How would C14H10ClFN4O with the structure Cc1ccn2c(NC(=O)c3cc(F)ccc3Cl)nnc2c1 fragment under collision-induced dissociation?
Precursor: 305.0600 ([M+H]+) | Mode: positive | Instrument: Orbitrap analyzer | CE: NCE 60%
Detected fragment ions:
93.057 0.027 | 108.068 0.026 | 111.024 0.063 | 112.031 0.036 | 128.990 0.021 "C6H3ClF+" | 147.000 0.049 | 149.082 0.029 "C7H9N4+" | 156.985 1.000 "C7H3ClFO+" | 156.996 0.185
